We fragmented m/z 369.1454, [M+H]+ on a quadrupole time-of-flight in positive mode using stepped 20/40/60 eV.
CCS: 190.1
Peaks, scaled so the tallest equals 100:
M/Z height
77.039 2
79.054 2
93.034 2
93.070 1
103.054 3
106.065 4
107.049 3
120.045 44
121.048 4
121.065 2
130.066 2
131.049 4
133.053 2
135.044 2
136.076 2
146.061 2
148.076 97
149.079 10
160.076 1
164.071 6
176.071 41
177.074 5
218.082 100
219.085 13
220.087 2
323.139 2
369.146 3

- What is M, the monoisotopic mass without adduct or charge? 368.1372
- Assign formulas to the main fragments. 218.082 C12H12NO3+; 148.076 C9H10NO+; 120.045 C7H6NO+
- Which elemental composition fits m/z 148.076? C9H10NO+
- Lost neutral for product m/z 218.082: C8H9NO2
- Top-ranked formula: C20H20N2O5
- Ring/double-bond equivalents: 12
- SMILES: c1cccc2c1N(CCC(=O)NC(C(=O)O)c1ccccc1)C(=O)C(C)O2
- Title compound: (2R)-2-[3-(2-methyl-3-oxo-3,4-dihydro-2H-1,4-benzoxazin-4-yl)propanamido]-2-phenylacetic acid
